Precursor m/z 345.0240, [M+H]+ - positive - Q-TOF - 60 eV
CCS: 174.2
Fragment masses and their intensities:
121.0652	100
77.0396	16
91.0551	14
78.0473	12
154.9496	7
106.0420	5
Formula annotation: C16H13BrN2O2. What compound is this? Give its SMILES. c1(-c2noc(Cc3ccc(OC)cc3)n2)ccc(Br)cc1. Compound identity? 3-(4-bromophenyl)-5-[(4-methoxyphenyl)methyl]-1,2,4-oxadiazole.
